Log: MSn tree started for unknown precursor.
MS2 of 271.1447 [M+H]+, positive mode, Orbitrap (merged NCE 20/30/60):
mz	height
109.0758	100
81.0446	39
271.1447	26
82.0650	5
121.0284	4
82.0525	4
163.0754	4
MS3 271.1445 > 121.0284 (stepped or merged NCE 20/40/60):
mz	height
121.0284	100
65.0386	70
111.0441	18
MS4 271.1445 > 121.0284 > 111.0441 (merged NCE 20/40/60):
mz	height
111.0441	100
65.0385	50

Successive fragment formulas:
C16H19N2O2+ -(C9H14N2)-> C7H5O2+
{"formula": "C16H18N2O2", "class": "Organooxygen compounds / Carbonyl compounds", "smiles": "O=C(c1ccc(OCCCc2cnc[nH]2)cc1)C1CC1", "name": "ciproxifan"}
